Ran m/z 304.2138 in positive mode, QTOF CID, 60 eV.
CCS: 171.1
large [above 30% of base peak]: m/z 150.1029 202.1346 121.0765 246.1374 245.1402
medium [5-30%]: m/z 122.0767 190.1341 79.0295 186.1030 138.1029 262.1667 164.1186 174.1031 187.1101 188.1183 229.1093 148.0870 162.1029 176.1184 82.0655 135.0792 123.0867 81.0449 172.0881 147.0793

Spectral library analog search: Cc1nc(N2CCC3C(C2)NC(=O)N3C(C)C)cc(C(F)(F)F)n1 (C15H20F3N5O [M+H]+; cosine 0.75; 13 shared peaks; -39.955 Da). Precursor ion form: [M+H]+. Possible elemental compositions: C13H26FN5O2 (-1.7 ppm), C16H25N5O (+2.0 ppm), C11H25F4N5 (+6.3 ppm), C13H29N5OS (-9.1 ppm); 8 CHNOPSFCl formulas within 10 ppm. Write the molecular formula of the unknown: C16H25N5O. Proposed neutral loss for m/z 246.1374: C4H10. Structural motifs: urea, piperidine, pyrimidine. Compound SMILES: CC(C)c1nccc(N2CCC3C(C2)NC(=O)N3C(C)C)n1.
